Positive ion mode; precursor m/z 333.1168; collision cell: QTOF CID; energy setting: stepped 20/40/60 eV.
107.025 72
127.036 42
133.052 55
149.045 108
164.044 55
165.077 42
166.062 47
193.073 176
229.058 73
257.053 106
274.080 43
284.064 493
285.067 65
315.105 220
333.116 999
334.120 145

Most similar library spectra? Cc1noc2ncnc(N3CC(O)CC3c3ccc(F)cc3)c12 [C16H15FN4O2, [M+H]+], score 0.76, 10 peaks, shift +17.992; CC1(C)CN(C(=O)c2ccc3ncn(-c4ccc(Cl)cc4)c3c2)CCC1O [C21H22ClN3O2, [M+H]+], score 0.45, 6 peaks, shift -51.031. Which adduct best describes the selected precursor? [M+H]+. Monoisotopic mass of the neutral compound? 332.1085. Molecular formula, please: C16H14F2N4O2. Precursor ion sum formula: C16H15F2N4O2+. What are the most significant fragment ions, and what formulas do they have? 315.105 C16H13F2N4O+, 284.064 C15H8F2N3O+, 274.080 C14H10F2N3O+, 193.073 C8H9N4O2+, 149.045 C6H5N4O+. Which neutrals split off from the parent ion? H2O (water) to 315.105. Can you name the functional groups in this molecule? alcohol; benzene ring; pyrrolidine; pyrimidine; aryl fluoride. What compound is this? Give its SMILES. Cc1noc2ncnc(N3CC(O)CC3c3cc(F)ccc3F)c12.
